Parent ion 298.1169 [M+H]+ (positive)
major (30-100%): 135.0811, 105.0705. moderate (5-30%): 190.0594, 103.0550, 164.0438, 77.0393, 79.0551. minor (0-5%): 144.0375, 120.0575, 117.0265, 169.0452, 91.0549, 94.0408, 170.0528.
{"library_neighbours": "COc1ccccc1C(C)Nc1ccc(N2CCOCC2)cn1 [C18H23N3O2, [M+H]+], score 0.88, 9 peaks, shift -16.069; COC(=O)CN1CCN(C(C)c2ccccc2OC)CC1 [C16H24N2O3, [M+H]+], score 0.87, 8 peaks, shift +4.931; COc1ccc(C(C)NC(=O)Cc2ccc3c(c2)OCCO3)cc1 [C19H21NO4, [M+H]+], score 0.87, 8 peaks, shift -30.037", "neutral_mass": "297.1089", "formula": "C14H14F3N3O", "precursor_ion": "C14H15F3N3O+", "groups": "methoxy; benzene ring; pyrimidine; trifluoromethyl", "smiles": "C(F)(F)(F)c1ccnc(NC(C)c2ccccc2OC)n1", "name": "N-[1-(2-methoxyphenyl)ethyl]-4-(trifluoromethyl)pyrimidin-2-amine", "instrument": "Bruker timsTOF Pro 2", "collision_energy": "20/40/60 eV combined", "ccs": "162.7"}
